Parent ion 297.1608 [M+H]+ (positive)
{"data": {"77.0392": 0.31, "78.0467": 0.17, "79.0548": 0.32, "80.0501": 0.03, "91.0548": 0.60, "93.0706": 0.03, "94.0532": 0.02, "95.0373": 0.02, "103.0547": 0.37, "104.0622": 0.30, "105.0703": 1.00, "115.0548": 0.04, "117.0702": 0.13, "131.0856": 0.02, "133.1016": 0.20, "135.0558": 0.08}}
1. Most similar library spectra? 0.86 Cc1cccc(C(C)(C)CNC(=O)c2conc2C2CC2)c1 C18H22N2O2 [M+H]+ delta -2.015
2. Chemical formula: C18H20N2O2
3. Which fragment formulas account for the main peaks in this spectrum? 133.1016 C10H13+; 105.0703 C8H9+; 104.0622 C8H8+; 103.0547 C8H7+; 91.0548 C7H7+; 79.0548 C6H7+; 78.0467 C6H6+; 77.0392 C6H5+
4. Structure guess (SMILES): CCCc1cccc(CNc2ccc3c(c2)OCC(=O)N3)c1
5. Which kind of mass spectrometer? Bruker timsTOF Pro 2
6. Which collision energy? 60 eV
7. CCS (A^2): 180.4
